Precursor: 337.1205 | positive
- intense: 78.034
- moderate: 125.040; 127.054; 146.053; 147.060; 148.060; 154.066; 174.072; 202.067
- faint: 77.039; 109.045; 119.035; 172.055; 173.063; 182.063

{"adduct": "[M+H]+", "formula": "C17H13FN6O", "precursor_ion": "C17H14FN6O+", "smiles": "Fc1cc(CNc2ncnc3nc[nH]c23)ccc1Oc1cccnc1", "name": "N-{[3-fluoro-4-(pyridin-3-yloxy)phenyl]methyl}-7H-purin-6-amine", "instrument": "Bruker timsTOF Pro 2", "collision_energy": "60 eV", "ccs": "180.5"}
